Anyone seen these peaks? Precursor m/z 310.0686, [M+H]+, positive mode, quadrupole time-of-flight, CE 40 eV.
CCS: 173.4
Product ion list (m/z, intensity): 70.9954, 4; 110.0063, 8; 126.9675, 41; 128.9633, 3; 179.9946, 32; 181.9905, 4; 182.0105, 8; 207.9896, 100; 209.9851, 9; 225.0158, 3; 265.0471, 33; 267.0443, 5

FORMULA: C13H15N3O2S2
SMILES: Cc1nc(-c2ccsc2)sc1C(=O)NC(C)(C)C(N)=O
